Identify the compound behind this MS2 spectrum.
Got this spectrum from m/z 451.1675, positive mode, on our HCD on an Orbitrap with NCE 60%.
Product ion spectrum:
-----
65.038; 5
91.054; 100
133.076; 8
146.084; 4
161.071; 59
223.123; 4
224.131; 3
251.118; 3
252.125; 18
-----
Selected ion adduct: [M+H]+. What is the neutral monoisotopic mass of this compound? 450.1613. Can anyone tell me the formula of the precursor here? C25H27N2O4S+. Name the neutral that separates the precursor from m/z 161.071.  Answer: C16H18O3S. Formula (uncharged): C25H26N2O4S. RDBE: 14. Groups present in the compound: lactam; aniline nitrogen; sulfonamide; benzene ring. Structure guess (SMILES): CCOc1ccc(C)cc1S(=O)(=O)Nc1ccc2c(c1)CCC(=O)N2Cc1ccccc1.
